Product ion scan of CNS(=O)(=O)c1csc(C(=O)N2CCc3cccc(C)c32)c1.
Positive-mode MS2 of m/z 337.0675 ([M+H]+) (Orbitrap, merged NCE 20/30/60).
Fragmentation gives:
# abundant, > 30 %
203.978; 82.995
# less abundant, 5–30 %
337.067; 242.063; 174.952; 132.081; 126.985; 68.049
# low abundance, ≤ 5 %
160.076; 133.088; 112.021; 98.990; 96.044; 70.995
